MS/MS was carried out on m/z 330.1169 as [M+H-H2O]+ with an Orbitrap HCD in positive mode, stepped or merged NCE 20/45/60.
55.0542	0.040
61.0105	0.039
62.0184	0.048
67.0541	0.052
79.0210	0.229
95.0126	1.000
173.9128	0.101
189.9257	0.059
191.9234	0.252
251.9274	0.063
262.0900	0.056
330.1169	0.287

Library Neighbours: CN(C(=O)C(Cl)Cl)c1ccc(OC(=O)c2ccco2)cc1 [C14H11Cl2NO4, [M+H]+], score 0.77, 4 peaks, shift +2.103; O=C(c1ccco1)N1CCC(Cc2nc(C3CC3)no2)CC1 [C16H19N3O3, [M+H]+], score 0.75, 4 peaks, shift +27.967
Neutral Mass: 347.1191
Formula: C18H21NO4S
Rdbe: 9
Smiles: CC(C)(C)C1CCc2c(sc(NC(=O)c3ccco3)c2C(=O)O)C1
Name: CaCCinh-A01
